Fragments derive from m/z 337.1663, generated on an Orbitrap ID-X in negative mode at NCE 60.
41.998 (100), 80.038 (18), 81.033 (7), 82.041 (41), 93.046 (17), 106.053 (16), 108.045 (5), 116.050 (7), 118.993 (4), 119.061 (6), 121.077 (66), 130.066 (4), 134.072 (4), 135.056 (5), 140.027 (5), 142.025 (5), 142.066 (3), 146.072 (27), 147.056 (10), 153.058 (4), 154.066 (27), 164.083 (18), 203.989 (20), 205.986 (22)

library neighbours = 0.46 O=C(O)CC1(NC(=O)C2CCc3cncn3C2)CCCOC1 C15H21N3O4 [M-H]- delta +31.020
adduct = [M-H]-
formula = C19H22N4O2
rdbe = 11
smiles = C(O)C(Cc1c[nH]c2ccccc12)NC(=O)C1CCc2nccn2C1
